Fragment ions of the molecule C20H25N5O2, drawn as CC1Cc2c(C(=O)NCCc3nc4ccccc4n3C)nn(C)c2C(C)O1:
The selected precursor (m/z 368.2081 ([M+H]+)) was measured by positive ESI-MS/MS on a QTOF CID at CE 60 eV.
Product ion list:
92.050/56; 106.066/23; 119.061/47; 131.061/84; 133.076/26; 143.061/22; 144.069/44; 149.072/272; 159.092/999; 193.098/86
